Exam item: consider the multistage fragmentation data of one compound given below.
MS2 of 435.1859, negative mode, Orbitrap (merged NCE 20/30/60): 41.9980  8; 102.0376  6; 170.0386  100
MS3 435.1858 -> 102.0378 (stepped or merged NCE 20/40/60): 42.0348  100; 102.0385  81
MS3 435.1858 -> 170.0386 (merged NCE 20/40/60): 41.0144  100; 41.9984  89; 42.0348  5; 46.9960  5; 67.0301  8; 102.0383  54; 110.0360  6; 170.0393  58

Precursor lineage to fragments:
C24H27N4O2S- -(C20H19N3O2)-> C4H8NS-
C24H27N4O2S- -(C18H19NO)-> C6H8N3OS-
Question: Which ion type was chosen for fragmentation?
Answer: [M-H]-
Question: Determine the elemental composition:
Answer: C24H28N4O2S
Question: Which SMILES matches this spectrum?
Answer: c1ccc(CC(NC(=O)c2ccc(C(C)C)cc2)c2nnc(N3CCSCC3)o2)cc1
